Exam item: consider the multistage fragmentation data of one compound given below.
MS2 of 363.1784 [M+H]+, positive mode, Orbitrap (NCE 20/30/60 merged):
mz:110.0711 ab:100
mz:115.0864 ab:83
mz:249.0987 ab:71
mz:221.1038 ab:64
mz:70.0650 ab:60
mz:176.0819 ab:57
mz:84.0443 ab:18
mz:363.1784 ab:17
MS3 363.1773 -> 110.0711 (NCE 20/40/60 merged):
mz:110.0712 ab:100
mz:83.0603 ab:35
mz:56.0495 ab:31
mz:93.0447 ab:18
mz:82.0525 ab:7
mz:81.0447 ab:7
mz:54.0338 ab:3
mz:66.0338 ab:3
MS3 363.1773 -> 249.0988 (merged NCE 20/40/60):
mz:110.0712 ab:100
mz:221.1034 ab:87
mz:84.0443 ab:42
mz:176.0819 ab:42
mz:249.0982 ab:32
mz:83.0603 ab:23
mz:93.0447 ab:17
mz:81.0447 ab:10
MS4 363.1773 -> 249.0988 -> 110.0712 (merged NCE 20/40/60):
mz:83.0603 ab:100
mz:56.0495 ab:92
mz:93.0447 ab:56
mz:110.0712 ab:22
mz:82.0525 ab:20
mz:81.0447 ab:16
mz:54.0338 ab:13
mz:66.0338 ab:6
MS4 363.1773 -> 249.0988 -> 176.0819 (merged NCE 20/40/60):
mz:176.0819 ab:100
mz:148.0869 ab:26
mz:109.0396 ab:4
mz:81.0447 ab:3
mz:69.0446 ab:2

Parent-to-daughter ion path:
C16H23N6O4+ -(C11H15N3O4)-> C5H8N3+
C16H23N6O4+ -(C5H10N2O)-> C11H13N4O3+ -(C6H5NO3)-> C5H8N3+
C16H23N6O4+ -(C5H10N2O)-> C11H13N4O3+ -(C2H3NO2)-> C9H10N3O+
Q: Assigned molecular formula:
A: C16H22N6O4
Q: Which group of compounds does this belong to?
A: Carboxylic acids and derivatives / Amino acids, peptides, and analogues
Q: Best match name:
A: protirelin
Q: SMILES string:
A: NC(=O)C1CCCN1C(=O)C(Cc1cnc[nH]1)NC(=O)C1CCC(=O)N1
